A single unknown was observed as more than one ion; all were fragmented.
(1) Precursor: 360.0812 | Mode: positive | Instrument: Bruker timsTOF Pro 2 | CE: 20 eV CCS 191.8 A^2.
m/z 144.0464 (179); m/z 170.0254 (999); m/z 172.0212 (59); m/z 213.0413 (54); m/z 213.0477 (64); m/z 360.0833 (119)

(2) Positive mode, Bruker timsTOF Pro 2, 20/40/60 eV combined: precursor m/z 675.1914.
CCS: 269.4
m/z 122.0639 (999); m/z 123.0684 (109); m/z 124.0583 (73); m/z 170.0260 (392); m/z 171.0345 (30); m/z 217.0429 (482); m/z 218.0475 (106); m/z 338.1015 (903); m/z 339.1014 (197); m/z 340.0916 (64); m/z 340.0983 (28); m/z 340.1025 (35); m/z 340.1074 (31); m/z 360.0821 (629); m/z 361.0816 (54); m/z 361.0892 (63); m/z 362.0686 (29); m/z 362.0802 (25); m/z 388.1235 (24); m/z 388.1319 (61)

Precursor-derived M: 337.0920 from 360.0812 as [M+Na]+; 337.0921 from 675.1914 as [2M+H]+.
Chemical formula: C15H19N3O2S2
Fragment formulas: from the [M+Na]+ precursor, 172.0212 C10H6NS+; 170.0254 C5H9NNaO2S+; 144.0464 C4H11NNaOS+
Predicted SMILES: Cc1nc(NC(=O)NC(C)CS(C)=O)sc1-c1ccccc1
Record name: 3-(1-methanesulfinylpropan-2-yl)-1-(4-methyl-5-phenyl-1,3-thiazol-2-yl)urea
